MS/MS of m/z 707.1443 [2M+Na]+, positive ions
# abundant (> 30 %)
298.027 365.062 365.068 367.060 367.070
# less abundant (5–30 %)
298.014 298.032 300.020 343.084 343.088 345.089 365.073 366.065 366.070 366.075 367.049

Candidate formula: C18H15ClN2O3. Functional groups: amide; benzene ring; furan; aryl chloride. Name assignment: N-[2-chloro-5-(dimethylcarbamoyl)phenyl]-1-benzofuran-2-carboxamide. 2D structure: CN(C)C(=O)c1ccc(Cl)c(NC(=O)c2cc3ccccc3o2)c1. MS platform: Bruker timsTOF Pro 2. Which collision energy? 60 eV. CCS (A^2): 257.0.
